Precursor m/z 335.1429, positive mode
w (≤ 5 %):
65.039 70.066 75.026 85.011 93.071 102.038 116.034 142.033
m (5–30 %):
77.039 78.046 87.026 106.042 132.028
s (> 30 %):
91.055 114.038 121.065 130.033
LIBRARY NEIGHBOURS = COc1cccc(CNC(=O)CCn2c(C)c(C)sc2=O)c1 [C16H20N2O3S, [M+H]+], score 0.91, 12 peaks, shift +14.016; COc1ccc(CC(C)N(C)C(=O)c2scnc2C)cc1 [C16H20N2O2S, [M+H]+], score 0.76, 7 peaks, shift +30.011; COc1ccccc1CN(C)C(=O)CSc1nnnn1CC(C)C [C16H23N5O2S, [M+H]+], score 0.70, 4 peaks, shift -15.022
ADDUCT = [M+H]+
FORMULA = C17H22N2O3S
FRAGMENTS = 130.033 C5H8NOS+; 121.065 C8H9O+; 114.038 C5H8NS+; 91.055 C7H7+; 77.039 C6H5+
DIAGNOSTIC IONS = 91.055 = benzyl/tropylium, 77.039 = phenyl
SMILES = COc1cccc(CN(C)C(=O)CCn2c(C)c(C)sc2=O)c1
INSTRUMENT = Bruker timsTOF Pro 2
COLLISION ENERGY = 60 eV
CCS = 177.7
